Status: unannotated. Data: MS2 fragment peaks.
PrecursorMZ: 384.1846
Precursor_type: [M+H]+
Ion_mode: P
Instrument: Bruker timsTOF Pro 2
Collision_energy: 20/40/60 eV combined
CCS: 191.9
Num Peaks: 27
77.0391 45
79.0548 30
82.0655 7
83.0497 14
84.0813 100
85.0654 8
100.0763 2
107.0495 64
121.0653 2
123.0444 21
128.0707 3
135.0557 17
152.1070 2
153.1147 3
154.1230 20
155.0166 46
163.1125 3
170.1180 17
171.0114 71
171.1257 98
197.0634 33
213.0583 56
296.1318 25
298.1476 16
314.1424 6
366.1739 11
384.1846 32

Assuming [M+H]+, subtracting the adduct gives 384.1846 - 1.0073 = 383.1773 Da for the neutral.
Exam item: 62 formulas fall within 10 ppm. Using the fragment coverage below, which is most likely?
C17H23F2N5O3 +1.1 ppm, 99%
C19H29NO5S +1.8 ppm, 98%
C20H22FN5O2 +4.1 ppm, 100%
Peak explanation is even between C19H29NO5S and C20H22FN5O2. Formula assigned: C19H29NO5S (+1.8 ppm, RDBE 6).
Consistent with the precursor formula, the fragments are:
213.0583 C10H13O3S+, loss of C9H17NO2
171.1257 C9H17NO2+, loss of C10H13O3S
171.0114 C7H7O3S+, loss of C12H23NO2
107.0495 C7H7O+, loss of C12H23NO4S
84.0813 C5H10N+, loss of C14H20O5S
Candidate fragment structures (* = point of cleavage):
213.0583 *S(=O)(=O)c1ccc(OC(C)C)c(C)c1
171.1257 *N1CC(C)(C)OC2(CCOC2)C1
171.0114 *Oc1ccc(S(*)(=O)=O)cc1C
107.0495 *Oc1ccc(*)cc1C
Output: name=7,7-dimethyl-9-[3-methyl-4-(propan-2-yloxy)benzenesulfonyl]-2,6-dioxa-9-azaspiro[4.5]decane; formula=C19H29NO5S; smiles=c1cc(S(=O)(=O)N2CC(C)(C)OC3(CCOC3)C2)cc(C)c1OC(C)C
